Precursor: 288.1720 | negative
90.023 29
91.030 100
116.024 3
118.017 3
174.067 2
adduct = [M-H]-
neutral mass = 289.1790
formula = C16H23N3O2
smiles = CCC1(CC)C(NC(=O)c2c[nH]c(C#N)c2)C(C)C1OC
instrument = Bruker timsTOF Pro 2
collision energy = 60 eV
ccs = 178.1
